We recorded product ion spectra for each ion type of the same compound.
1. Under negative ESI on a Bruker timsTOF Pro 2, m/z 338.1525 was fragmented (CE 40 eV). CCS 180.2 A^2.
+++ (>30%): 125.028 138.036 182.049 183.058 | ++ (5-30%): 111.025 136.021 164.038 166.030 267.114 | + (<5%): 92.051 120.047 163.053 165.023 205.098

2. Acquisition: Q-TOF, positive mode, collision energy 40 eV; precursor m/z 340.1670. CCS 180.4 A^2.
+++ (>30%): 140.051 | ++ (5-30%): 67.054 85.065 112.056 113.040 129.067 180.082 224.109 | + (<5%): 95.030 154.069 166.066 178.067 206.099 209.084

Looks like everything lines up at 339.1598 from 338.1525 as [M-H]-; 339.1597 from 340.1670 as [M+H]+ neutral.
{"formula": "C16H22FN3O4", "fragments": "from the [M+H]+ precursor, 180.082 C10H11FNO+; 140.051 C7H7FNO+; 129.067 C5H9N2O2+; 113.040 C6H6FO+; 85.065 C5H9O+", "name": "3-ethyl-1-[2-({5-fluoro-2-[(oxolan-2-yl)methoxy]phenyl}amino)acetyl]urea", "smiles": "C1COC(COc2ccc(F)cc2NCC(=O)NC(=O)NCC)C1"}
